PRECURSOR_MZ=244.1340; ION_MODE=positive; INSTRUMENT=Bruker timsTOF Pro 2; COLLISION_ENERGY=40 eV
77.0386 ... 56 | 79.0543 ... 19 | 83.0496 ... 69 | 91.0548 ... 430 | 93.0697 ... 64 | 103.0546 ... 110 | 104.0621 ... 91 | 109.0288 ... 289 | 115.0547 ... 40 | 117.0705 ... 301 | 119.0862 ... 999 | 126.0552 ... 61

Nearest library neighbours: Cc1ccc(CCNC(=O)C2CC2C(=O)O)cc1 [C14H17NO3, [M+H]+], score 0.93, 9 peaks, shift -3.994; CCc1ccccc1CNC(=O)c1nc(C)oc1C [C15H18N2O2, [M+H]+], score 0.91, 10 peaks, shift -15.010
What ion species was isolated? [M+H]+
Molecule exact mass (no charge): 243.1259
Assigned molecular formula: C15H17NO2
Major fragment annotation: 119.0862 C9H11+; 117.0705 C9H9+; 91.0548 C7H7+
Write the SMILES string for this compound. Cc1ccccc1C(C)NC(=O)c1ccoc1C
